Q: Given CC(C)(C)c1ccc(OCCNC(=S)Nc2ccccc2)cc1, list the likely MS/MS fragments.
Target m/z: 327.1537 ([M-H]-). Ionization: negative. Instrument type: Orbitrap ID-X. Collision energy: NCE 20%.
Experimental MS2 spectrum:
57.975 Th / 10;
117.045 Th / 46;
149.096 Th / 100;
177.048 Th / 7
